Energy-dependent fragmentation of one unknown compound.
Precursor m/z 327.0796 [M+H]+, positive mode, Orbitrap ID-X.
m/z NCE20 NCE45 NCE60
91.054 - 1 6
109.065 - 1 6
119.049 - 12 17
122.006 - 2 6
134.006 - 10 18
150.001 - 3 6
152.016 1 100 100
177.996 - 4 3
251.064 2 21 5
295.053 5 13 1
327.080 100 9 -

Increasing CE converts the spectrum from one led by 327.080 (C17H15N2O3S+) to one led by 152.016 (C7H6NOS+).
- Interpreted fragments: 295.053 C16H11N2O2S+, 251.064 C15H11N2S+, 152.016 C7H6NOS+, 134.006 C7H4NS+, 119.049 C8H7O+
- Molecular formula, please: C17H14N2O3S
- What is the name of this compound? METHYL 3-(3-METHYLBENZAMIDO)THIENO[2,3-B]PYRIDINE-2-CARBOXYLATE
- Deduced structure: COC(=O)c1sc2ncccc2c1NC(=O)c1cccc(C)c1
